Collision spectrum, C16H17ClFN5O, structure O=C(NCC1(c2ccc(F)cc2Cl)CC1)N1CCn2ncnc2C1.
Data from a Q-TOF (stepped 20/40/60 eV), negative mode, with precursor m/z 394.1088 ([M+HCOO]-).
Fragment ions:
* (81.0329,126) C5H5O-
* (82.0408,27) C3H4N3-
* (123.0680,583) C5H7N4-
* (224.0282,37) C11H8ClFNO-
* (348.1027,1000) C16H16ClFN5O-
CCS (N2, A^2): 183.9
